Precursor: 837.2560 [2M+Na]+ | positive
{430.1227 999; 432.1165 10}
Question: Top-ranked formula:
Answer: C19H25N3O3S2
Question: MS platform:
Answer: Bruker timsTOF Pro 2
Question: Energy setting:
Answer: 20 eV
Question: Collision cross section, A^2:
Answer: 286.2
